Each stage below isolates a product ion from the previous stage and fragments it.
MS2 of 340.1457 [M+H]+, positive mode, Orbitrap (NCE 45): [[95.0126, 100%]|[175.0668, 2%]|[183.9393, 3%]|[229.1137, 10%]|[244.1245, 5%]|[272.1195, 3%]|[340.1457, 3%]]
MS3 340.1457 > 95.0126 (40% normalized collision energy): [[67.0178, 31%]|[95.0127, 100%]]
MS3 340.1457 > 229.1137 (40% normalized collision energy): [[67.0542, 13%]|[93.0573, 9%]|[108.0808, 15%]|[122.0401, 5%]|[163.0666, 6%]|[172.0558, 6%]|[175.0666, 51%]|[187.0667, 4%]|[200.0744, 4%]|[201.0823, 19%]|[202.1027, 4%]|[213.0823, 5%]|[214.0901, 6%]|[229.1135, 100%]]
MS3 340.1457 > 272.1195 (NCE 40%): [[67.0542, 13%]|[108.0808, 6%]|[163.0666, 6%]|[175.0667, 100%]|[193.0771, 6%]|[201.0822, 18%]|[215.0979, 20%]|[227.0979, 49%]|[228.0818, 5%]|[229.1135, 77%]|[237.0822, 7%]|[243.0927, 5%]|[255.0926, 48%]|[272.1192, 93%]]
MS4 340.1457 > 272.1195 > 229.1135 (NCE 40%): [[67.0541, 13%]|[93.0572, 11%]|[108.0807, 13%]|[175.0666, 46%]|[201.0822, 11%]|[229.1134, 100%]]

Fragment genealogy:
C19H19FN3O2+ -(C14H16FN3)-> C5H3O2+
C19H19FN3O2+ -(C5H5NO2)-> C14H14FN2+
C19H19FN3O2+ -(C4H4O)-> C15H15FN3O+ -(CHNO)-> C14H14FN2+
1. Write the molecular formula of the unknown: C19H18FN3O2
2. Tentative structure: O=C(c1ccoc1)N1CCCC(c2cc(-c3ccc(F)cc3)n[nH]2)C1
3. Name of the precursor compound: 3-[3-(4-FLUOROPHENYL)-1H-PYRAZOL-5-YL]-1-(FURAN-3-CARBONYL)PIPERIDINE
